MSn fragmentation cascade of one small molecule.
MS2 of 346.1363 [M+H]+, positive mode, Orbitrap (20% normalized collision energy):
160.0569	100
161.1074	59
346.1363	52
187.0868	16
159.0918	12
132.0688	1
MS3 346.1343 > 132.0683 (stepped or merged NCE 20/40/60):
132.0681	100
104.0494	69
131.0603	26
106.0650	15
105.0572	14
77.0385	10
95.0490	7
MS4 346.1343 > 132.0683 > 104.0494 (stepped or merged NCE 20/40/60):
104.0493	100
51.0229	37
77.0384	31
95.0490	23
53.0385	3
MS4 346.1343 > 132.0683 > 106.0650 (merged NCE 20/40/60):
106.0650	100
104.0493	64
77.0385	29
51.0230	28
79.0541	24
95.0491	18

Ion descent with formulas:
C18H18F2N3O2+ -(C10H10F2NO2)-> C8H8N2+ -(CH2N)-> C7H6N+
C18H18F2N3O2+ -(C10H10F2NO2)-> C8H8N2+ -(CN)-> C7H8N+
1. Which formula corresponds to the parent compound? C18H17F2N3O2
2. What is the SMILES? CCn1cc(NC(=O)Nc2ccc(OC(F)F)cc2)c2ccccc21
